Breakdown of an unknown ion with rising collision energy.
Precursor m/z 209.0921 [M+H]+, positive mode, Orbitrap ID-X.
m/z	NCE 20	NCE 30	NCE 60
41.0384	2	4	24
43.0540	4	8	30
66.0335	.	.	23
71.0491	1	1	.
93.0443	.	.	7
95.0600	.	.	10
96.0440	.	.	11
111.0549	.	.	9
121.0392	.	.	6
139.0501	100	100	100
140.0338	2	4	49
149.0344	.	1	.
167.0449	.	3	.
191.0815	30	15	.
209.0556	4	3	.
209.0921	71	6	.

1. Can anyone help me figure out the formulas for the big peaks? 191.0815 C10H11N2O2+, 139.0501 C6H7N2O2+, 96.0440 C5H6NO+, 66.0335 C4H4N+, 43.0540 C3H7+, 41.0384 C3H5+
2. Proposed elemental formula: C10H12N2O3
3. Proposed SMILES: CC(C)C(=O)Nc1cc(C(=O)O)ccn1
4. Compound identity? 2-isobutyramidoisonicotinic acid
